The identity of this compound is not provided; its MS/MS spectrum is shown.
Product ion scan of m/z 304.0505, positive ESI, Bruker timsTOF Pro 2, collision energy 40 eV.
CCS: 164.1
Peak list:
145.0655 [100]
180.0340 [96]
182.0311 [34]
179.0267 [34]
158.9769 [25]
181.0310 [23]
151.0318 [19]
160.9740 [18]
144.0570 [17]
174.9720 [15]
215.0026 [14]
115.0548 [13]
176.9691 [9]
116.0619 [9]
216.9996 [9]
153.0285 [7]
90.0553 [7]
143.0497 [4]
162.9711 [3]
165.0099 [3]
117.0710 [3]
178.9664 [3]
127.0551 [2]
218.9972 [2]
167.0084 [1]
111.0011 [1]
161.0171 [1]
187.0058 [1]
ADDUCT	[M+H]+
NEUTRAL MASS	303.0429
PRECURSOR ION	C13H16Cl2NO3+
FRAGMENTS	179.0267 C10H8ClO+; 174.9720 C7H5Cl2O+; 158.9769 C7H5Cl2+; 151.0318 C9H8Cl+; 145.0655 C10H9O+
FORMULA	C13H15Cl2NO3
RDBE	6
GROUPS	amide, methoxy, benzene ring, aryl chloride
SMILES	COCC(=O)NC1CCCOc2c1ccc(Cl)c2Cl
